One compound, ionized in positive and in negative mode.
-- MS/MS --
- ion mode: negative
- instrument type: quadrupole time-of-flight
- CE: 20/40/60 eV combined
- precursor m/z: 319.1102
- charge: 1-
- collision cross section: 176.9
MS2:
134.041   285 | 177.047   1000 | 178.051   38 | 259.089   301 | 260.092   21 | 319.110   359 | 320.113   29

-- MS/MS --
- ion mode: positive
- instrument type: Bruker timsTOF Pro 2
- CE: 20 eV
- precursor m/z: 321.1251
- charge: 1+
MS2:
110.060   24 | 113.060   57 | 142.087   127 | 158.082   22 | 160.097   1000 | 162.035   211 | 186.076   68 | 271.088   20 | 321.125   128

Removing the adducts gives 320.1175 from 319.1102 as [M-H]-; 320.1178 from 321.1251 as [M+H]+.
{"formula": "C16H17FN2O4", "fragments": "from the [M+H]+ precursor, 186.076 C8H12NO4+; 162.035 C9H5FNO+; 160.097 C7H14NO3+; 142.087 C7H12NO2+; 113.060 C6H9O2+", "smiles": "COC(=O)C1(O)CCN(C(=O)c2cc3cc(F)ccc3[nH]2)CC1", "name": "methyl 1-(5-fluoro-1H-indole-2-carbonyl)-4-hydroxypiperidine-4-carboxylate"}
